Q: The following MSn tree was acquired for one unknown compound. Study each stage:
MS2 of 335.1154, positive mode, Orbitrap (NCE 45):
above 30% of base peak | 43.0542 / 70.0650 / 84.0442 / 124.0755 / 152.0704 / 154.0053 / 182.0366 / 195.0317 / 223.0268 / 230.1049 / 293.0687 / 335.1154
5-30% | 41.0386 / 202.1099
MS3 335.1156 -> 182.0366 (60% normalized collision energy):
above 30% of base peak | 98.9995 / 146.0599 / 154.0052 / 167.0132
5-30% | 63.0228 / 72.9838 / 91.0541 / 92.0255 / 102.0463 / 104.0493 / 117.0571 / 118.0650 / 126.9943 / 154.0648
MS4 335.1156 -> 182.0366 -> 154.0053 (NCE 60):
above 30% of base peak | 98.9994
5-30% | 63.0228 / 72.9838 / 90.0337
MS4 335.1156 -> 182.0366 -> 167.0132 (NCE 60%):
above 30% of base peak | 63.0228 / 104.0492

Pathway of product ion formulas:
C17H20ClN2O3+ -(C8H11NO2)-> C9H9ClNO+ -(C2H4)-> C7H5ClNO+
C17H20ClN2O3+ -(C8H11NO2)-> C9H9ClNO+ -(CH3)-> C8H6ClNO+
{"adduct": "[M+H]+", "formula": "C17H19ClN2O3", "smiles": "Cc1nc(C(C)C)oc1C(=O)N1CC(C)Oc2c(Cl)cccc21"}
